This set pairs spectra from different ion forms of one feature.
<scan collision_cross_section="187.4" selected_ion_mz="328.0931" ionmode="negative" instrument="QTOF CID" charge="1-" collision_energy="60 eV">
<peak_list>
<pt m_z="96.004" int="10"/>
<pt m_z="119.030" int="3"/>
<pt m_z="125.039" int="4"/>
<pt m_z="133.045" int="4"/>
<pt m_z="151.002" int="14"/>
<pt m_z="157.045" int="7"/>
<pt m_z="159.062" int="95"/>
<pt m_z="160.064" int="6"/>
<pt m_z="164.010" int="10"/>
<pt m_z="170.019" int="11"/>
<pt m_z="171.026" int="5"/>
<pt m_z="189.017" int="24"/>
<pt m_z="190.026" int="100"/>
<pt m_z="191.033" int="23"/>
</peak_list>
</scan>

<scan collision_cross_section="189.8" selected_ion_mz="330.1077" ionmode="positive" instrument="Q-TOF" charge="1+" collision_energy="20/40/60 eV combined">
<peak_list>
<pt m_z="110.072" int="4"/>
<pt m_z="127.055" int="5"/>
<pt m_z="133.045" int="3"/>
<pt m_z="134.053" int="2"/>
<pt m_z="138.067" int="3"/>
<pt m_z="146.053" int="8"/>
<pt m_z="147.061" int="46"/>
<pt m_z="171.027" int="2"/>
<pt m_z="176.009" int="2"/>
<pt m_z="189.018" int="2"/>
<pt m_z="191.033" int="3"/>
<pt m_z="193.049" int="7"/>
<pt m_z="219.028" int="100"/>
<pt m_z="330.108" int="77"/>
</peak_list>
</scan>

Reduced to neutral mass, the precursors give 329.1004 from 328.0931 as [M-H]-; 329.1004 from 330.1077 as [M+H]+.
Which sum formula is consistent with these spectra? C17H16FN3OS
Which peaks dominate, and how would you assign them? from the [M+H]+ precursor, 219.028 C12H8FOS+, 193.049 C11H10FS+
Elucidated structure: CCn1cc(NC(=O)c2cc(-c3ccc(F)cc3)c(C)s2)cn1
Chemical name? N-(1-ethyl-1H-pyrazol-4-yl)-4-(4-fluorophenyl)-5-methylthiophene-2-carboxamide
